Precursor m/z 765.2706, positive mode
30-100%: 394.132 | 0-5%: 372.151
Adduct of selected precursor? [2M+Na]+. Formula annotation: C18H21N5O2S. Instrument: Bruker timsTOF Pro 2. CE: 20 eV. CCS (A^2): 274.1.
